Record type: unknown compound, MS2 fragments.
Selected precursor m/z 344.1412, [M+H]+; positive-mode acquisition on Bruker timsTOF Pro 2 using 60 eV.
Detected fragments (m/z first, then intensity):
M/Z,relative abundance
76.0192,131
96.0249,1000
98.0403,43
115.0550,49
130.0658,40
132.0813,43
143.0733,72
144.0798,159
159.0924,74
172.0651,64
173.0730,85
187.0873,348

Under [M+H]+, neutral M equals 344.1412 - 1.0073 = 343.1339 Da.
Accurate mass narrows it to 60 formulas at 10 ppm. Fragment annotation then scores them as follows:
C11H18FN9OS +0.1 ppm, 100%
C15H19F2N3O4 -1.3 ppm, 100%
C18H18FN3O3 +2.1 ppm, 100%
Fragment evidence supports C18H18FN3O3 and C15H19F2N3O4 equally; accepted formula C18H18FN3O3 at +2.1 ppm with RDBE 11.
Peak-by-peak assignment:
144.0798 C10H10N+, loss of C8H9FN2O3
143.0733 C10H9N+, loss of C8H10FN2O3
132.0813 C9H10N+, loss of C9H9FN2O3
98.0403 C5H5FN+, loss of C13H14N2O3
96.0249 C5H3FN+, loss of C13H16N2O3
Substructure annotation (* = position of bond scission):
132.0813 *c1ccc2c(c1)N(*)CCC2
98.0403 *c1ccc(F)cn1
96.0249 *c1ccc(F)cn1
Solution: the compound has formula C18H18FN3O3 and SMILES c12ccc(NC(=O)c3ccc(F)cn3)cc1N(C(=O)COC)CCC2.
